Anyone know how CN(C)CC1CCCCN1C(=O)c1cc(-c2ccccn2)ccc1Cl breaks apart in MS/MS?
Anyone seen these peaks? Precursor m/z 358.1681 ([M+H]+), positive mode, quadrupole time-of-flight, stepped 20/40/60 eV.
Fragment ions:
153.058:5[C11H7N+] 188.027:46[C11H7ClN+] 216.022:28[C12H7ClNO+] 313.111:100[C18H18ClN2O+] 358.169:14[C20H25ClN3O+]
